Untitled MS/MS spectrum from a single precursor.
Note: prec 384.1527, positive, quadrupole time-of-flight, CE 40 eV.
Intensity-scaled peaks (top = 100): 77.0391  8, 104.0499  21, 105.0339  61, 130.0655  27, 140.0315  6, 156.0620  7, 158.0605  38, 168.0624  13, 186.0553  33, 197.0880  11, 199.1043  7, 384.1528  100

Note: [M+H]+ assumed; M = 384.1527 - 1.0073 = 383.1454 Da.
Accurate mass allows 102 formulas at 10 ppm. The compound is C21H19F2N3O2 (+2.3 ppm, 13 rings plus double bonds).
Going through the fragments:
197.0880 C10H11F2N2+, loss of C11H9NO2
186.0553 C11H8NO2+, loss of C10H12F2N2
168.0624 C9H8F2N+, loss of C12H12N2O2
158.0605 C10H8NO+, loss of C11H12F2N2O
130.0655 C9H8N+, loss of C12H12F2N2O2
104.0499 C7H6N+, loss of C14H14F2N2O2
77.0391 C6H5+, loss of C15H15F2N3O2; phenyl
Substructure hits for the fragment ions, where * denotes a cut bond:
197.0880 *N1CCN(c2cc(F)ccc2F)CC1
186.0553 *C(=O)c1oc(-c2ccccc2)nc1C
158.0605 *c1oc(-c2ccccc2)nc1C
77.0391 *c1ccccc1
Taken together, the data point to Cc1nc(-c2ccccc2)oc1C(=O)N1CCN(c2cc(F)ccc2F)CC1 (C21H19F2N3O2).
